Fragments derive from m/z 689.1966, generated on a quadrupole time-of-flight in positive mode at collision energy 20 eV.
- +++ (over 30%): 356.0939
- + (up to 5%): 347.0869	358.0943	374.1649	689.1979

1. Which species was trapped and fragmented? [2M+Na]+
2. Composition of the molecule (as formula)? C17H19NO4S
3. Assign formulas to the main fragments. 356.0939 C17H19NNaO4S+
4. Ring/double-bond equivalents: 9
